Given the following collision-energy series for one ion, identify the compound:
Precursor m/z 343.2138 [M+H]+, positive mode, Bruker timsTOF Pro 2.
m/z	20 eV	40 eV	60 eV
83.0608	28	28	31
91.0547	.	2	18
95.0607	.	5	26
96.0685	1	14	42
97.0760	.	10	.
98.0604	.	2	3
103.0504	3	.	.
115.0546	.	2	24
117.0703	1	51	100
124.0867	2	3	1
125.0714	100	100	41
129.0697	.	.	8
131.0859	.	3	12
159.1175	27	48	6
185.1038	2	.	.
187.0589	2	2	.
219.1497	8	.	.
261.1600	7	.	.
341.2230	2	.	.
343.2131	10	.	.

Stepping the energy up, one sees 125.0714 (C6H9N2O+) lose its lead to 117.0703 (C9H9+).
Q: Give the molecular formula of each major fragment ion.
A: 159.1175 C12H15+; 131.0859 C10H11+; 125.0714 C6H9N2O+; 117.0703 C9H9+; 115.0546 C9H7+; 96.0685 C5H8N2+; 95.0607 C5H7N2+; 91.0547 C7H7+
Q: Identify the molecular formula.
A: C19H26N4O2
Q: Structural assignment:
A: Cn1cc(C(CO)NC(=O)NC2CCC(C)(C)c3ccccc32)cn1
